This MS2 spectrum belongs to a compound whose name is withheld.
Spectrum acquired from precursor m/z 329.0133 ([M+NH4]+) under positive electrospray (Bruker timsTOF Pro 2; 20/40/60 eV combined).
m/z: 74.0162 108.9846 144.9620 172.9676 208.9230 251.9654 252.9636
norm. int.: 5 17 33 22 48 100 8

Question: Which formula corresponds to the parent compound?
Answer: C10H11Cl2NO4S
Question: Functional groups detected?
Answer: carboxylic acid, sulfonamide, benzene ring, aryl chloride
Question: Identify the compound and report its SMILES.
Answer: CC(CC(=O)O)NS(=O)(=O)c1cccc(Cl)c1Cl
Question: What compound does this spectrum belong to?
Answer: (3R)-3-(2,3-dichlorobenzenesulfonamido)butanoic acid
